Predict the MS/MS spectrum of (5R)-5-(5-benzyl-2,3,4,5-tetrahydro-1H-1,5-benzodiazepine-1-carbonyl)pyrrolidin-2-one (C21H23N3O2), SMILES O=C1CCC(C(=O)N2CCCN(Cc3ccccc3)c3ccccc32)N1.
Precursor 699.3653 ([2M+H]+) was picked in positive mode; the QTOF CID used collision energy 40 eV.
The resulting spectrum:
350.187,100 = C21H24N3O2+
333.161,2 = C21H21N2O2+
239.155,44 = C16H19N2+
174.092,39 = C11H12NO+
149.108,7 = C9H13N2+
91.055,18 = C7H7+
CCS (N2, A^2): 254.8
